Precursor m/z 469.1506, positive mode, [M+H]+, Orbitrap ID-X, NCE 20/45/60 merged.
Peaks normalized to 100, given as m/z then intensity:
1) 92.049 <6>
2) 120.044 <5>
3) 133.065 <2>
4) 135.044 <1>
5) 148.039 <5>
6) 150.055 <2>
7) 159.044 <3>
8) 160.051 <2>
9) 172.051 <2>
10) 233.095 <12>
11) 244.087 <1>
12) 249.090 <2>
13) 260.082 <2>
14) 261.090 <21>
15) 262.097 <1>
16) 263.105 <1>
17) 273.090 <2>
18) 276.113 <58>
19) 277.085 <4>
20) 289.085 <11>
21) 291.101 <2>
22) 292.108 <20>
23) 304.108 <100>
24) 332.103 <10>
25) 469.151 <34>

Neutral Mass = 468.1434
Formula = C26H20N4O5
Class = Diazines / Pyrimidines and pyrimidine derivatives
Smiles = COc1ccc(-c2cc(=O)n3c4ccccc4n(CC(=O)Nc4ccc5c(c4)OCO5)c3n2)cc1
